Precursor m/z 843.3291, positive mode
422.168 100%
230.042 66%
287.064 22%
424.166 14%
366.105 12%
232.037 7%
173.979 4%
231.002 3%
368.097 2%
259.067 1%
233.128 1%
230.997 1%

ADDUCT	[2M+H]+
NEUTRAL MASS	421.1606
FORMULA	C19H27N5O2S2
PRECURSOR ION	C38H55N10O4S4+
SMILES	Cc1cc(C)c(NC(=O)CNC(=O)CSc2nnc(NC(C)(C)C)s2)c(C)c1
INSTRUMENT	Bruker timsTOF Pro 2
COLLISION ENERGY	40 eV
CCS	277.4
